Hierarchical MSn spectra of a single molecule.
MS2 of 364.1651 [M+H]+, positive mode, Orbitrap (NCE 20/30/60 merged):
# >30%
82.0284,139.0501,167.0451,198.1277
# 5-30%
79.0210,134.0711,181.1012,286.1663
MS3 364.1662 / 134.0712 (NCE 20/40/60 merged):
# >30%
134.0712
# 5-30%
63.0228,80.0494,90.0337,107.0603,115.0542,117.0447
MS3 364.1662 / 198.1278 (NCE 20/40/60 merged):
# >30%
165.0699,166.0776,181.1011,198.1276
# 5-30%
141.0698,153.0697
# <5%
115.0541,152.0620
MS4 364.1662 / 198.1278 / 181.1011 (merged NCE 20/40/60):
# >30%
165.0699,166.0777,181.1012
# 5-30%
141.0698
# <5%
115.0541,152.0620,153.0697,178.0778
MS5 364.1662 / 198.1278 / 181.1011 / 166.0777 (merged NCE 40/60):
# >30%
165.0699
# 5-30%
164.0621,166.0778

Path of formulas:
C21H22N3O3+, minus C7H6N2O3 gives C14H16N+, minus H3N gives C14H13+, minus CH3 gives C13H10+
- Neutral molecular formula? C21H21N3O3
- Report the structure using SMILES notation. Cn1c(=O)ccn(CC(=O)N2CCCC2c2cccc3ccccc23)c1=O
